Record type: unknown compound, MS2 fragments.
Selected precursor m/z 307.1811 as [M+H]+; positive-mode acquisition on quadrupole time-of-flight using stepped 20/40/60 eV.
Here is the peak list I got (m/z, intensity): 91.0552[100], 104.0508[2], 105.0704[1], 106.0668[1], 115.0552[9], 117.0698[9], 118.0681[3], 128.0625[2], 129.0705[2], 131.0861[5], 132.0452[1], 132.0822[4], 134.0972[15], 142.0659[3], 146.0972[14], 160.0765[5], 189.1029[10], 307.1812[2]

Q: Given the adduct [M+H]+, what is the neutral mass? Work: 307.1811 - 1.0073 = 306.1738 Da.
Note: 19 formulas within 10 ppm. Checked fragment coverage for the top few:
C17H23FN2O2 -1.7 ppm, 99%
C20H22N2O +2.0 ppm, 98%
C17H26N2OS -9.0 ppm, 98%
Parsimony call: C20H22N2O (+2.0 ppm, RDBE 11) beats C17H23FN2O2, which covers the fragments equally but needs more heteroatom kinds.
Here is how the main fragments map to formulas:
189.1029 C11H13N2O+, loss of C9H10
146.0972 C10H12N+, loss of C10H11NO
134.0972 C9H12N+, loss of C11H11NO
117.0698 C9H9+, loss of C11H14N2O
91.0552 C7H7+, loss of C13H16N2O; benzyl/tropylium
Best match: CC1CN(C(=O)NC2(c3ccccc3)CC2)C1c1ccccc1 [C20H22N2O]
